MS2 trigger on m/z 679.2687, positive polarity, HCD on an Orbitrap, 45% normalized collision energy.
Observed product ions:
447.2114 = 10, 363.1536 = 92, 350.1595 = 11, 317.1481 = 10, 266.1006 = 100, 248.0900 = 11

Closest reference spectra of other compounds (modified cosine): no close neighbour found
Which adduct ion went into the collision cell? [M+Na]+
Elemental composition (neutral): C30H44N2O14
What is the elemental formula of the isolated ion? C30H44N2NaO14+
Give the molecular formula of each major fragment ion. 363.1536 C16H24N2NaO6+, 350.1595 C18H24NO6+, 266.1006 C11H17NNaO5+
Which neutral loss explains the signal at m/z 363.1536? C14H20O8
Name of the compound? amyloid P-IN-1
SMILES: O=C(OCOC(=O)C1CCCN1C(=O)CCCCC(=O)N1CCCC1C(=O)OCOC(=O)OC1CCOCC1)OC1CCOCC1
